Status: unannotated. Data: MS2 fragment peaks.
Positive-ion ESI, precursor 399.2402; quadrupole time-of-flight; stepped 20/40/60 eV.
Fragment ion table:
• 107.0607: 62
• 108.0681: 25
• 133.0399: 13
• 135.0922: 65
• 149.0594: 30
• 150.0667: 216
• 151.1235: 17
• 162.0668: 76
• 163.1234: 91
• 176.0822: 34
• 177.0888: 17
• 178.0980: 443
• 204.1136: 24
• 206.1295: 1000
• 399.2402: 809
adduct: [M+H]+
formula: C22H30N4O3
smiles: CCN(CC1COc2ccccc2O1)C(=O)NCc1ccc(N(CC)CC)nc1
